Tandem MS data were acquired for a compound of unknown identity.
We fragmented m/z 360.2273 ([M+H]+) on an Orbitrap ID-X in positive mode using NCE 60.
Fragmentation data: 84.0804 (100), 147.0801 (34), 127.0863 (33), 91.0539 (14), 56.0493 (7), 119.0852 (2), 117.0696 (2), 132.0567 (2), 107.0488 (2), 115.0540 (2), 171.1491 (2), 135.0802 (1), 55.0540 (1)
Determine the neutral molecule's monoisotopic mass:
359.2209
Telltale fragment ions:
91.0539 = benzyl/tropylium
Formula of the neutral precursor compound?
C20H29N3O3
How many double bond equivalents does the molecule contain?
8
What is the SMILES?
COc1cccc2c1CCC2NC(=O)N1CCCC1CN1CCOCC1
